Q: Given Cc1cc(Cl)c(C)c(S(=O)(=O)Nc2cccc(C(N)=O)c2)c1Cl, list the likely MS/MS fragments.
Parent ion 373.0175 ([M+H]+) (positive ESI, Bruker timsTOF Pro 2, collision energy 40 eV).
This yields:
136.064:100[C7H8N2O+] 135.056:18[C7H7N2O+] 120.045:31[C7H6NO+] 119.037:37 117.046:15 107.061:49[C6H7N2+] 93.058:15[C6H7N+] 91.042:19[C6H5N+]
Collision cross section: 182.8
